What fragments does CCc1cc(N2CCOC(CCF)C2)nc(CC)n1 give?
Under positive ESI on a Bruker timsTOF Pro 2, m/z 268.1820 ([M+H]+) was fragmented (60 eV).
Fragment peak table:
mz,RelativeIntensity [%],assignment
80.050,12,
97.077,11,
107.061,8,
109.076,7,C6H9N2+
121.077,35,C7H9N2+
122.084,40,C7H10N2+
123.092,10,C7H11N2+
135.092,12,C8H11N2+
136.099,21,C8H12N2+
137.108,11,C8H13N2+
150.106,27,
151.123,7,
162.103,16,
163.124,7,
164.119,100,
176.119,17,
178.135,11,
190.135,9,
248.177,8,C14H22N3O+
